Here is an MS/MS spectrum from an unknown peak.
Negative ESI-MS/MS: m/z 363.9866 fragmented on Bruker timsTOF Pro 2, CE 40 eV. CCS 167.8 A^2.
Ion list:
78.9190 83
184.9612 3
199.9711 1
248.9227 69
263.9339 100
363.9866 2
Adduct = [M-H]-
Formula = C12H16BrNO5S
Smiles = COc1cc(Br)cc(S(=O)(=O)NC(C(=O)O)C(C)C)c1
